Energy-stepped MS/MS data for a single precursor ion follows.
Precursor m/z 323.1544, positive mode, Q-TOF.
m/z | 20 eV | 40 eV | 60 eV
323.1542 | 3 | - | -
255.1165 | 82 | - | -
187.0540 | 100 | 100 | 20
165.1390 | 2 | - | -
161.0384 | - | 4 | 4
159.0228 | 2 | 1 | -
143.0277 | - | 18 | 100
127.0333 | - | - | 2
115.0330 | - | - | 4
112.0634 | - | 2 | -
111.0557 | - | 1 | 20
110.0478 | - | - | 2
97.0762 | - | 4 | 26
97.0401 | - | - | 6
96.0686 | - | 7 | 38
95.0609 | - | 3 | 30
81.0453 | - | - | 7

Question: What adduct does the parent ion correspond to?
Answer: [M+H]+
Question: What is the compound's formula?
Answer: C15H22N4O2S
Question: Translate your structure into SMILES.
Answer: c1cnn(CCS(=O)(=O)c2nc(C)c(C)n2C2CCCC2)c1
Question: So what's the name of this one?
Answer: 1-cyclopentyl-4,5-dimethyl-2-[2-(1H-pyrazol-1-yl)ethanesulfonyl]-1H-imidazole
